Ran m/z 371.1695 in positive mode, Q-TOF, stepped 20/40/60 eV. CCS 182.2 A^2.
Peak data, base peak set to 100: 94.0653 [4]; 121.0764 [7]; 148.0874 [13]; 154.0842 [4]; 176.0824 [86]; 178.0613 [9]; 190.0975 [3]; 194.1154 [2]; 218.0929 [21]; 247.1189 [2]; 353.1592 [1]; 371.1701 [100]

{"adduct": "[M+H]+", "formula": "C17H21F3N4O2", "smiles": "n1c(O)cc2nc(C)c(CCC(=O)N3CC(C)(CC(F)(F)F)C3)c(C)n12"}
